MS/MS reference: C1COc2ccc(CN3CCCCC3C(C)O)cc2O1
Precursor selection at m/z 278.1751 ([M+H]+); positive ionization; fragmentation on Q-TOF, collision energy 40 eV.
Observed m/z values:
S, above 30% of base peak at m/z 149.061 [C9H9O2+].
M, 5-30% at m/z 77.039 [C6H5+],121.065 [C8H9O+],123.045 [C7H7O2+].
W, below 5% at m/z 91.055 [C7H7+],93.071 [C7H9+],105.034 [C7H5O+],131.050 [C9H7O+].
